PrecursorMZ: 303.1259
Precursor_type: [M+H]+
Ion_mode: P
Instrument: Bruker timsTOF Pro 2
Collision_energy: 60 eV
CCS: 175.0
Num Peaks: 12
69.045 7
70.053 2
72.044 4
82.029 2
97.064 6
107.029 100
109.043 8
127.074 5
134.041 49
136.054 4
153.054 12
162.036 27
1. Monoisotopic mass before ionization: 302.1179
2. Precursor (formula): C15H16FN4O2+
3. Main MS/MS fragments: 162.036 C9H5FNO+; 153.054 C6H7N3O2+; 136.054 C8H7FN+; 134.041 C8H5FN+; 109.043 C7H6F+
4. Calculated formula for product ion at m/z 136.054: C8H7FN+
5. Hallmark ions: 109.043 = fluorobenzyl
6. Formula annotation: C15H15FN4O2
7. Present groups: amide; methoxy; benzene ring; indole; pyrazole; aryl fluoride
8. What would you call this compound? 4-fluoro-N-(5-methoxy-1,3-dimethyl-1H-pyrazol-4-yl)-1H-indole-2-carboxamide
9. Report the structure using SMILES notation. COc1c(NC(=O)c2cc3c(F)cccc3[nH]2)c(C)nn1C
